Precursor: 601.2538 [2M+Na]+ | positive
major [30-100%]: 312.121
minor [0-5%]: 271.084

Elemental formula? C16H19NO4
Assign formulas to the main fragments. 312.121 C16H19NNaO4+
Instrument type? Bruker timsTOF Pro 2
CE: 60 eV
CCS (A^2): 244.2
